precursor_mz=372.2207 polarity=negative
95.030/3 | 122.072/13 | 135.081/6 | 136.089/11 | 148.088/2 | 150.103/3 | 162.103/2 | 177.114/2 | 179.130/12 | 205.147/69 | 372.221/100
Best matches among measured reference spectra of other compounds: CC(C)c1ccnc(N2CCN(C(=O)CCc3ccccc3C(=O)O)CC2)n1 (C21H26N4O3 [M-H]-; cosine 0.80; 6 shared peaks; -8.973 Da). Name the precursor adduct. [M-H]-. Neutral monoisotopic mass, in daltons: 373.2278. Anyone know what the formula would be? C20H28FN5O. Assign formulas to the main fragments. 179.130 C9H15N4-, 150.103 C8H12N3-, 122.072 C6H8N3-. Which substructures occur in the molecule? amide, tertiary amine, benzene ring, piperidine, aryl fluoride. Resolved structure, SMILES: CCc1nc(C2CCN(C(C)C(=O)N(C)Cc3cccc(F)c3)CC2)n[nH]1. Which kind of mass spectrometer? Bruker timsTOF Pro 2. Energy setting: stepped 20/40/60 eV. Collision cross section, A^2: 193.3.
